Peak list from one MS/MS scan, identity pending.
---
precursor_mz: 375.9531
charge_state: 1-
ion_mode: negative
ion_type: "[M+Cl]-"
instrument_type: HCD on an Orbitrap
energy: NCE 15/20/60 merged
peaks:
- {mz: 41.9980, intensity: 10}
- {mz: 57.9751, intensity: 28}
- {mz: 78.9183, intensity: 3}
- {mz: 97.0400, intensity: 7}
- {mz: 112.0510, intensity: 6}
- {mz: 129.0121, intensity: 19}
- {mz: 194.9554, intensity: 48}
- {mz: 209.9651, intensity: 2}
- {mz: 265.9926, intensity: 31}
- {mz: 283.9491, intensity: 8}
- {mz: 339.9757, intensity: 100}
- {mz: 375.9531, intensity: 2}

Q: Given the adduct [M+Cl]-, what is the neutral mass? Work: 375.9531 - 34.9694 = 340.9837 Da.
The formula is C12H12BrN3O2S (+1.0 ppm, RDBE 8).
Top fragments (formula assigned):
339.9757 C12H11BrN3O2S-, loss of hydrogen chloride (ClH)
283.9491 C9H7BrN3OS-, loss of C3H5ClO
57.9751 CNS-, loss of C11H12BrClN2O2
41.9980 CNO-, loss of C11H12BrClN2OS; cyanate
Hence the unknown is CCc1nnc(SCC(=O)Nc2cccc(Br)c2)o1, corresponding to C12H12BrN3O2S.
